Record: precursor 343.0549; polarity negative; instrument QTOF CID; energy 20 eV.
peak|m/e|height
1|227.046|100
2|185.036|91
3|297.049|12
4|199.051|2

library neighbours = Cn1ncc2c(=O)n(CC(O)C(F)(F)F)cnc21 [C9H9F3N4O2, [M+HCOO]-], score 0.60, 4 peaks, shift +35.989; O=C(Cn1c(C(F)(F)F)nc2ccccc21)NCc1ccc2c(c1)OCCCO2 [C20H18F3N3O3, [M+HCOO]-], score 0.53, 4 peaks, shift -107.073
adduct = [M+HCOO]-
formula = C13H9F3N2O3
smiles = c1(=O)c2oc3ccccc3c2ncn1CC(O)C(F)(F)F
